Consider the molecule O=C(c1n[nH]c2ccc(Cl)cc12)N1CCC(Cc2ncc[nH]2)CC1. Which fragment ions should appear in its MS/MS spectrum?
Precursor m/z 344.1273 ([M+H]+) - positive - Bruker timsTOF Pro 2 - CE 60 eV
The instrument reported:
• 179.0015 [100] C8H4ClN2O+
• 149.1082 [73] C9H13N2+
• 123.9958 [63]
• 151.0067 [19] C7H4ClN2+
• 123.0004 [13]
• 82.0536 [11] C4H6N2+
• 81.0459 [11] C4H5N2+
• 95.0614 [10] C5H7N2+
CCS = 181.2
